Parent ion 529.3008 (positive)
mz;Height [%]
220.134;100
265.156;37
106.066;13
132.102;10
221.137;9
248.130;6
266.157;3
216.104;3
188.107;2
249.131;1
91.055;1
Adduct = [2M+H]+
Formula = C14H20N2O3
Precursor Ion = C28H41N4O6+
Groups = amide, methoxy, primary amine, benzene ring, morpholine
Smiles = COCC1CN(C(=O)C(N)c2ccccc2)CCO1
Instrument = Bruker timsTOF Pro 2
Collision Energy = 40 eV
Ccs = 227.2
